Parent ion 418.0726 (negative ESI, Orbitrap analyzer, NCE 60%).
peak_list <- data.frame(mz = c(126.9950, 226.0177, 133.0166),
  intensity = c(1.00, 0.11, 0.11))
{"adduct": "[M+Cl]-", "candidate_formulas": "C12H19ClF5N3O3 (-0.8 ppm), C20H18ClN3O3 (-1.2 ppm), C13H23ClF4NO3P (-2.1 ppm), C14H21F3N3O2PS (-3.2 ppm); 68 CHNOPSFCl formulas within 5 ppm", "formula": "C20H18ClN3O3", "smiles": "CCOc1ccc(-c2cccc(NC(=O)COc3ccc(Cl)cc3)c2)nn1"}
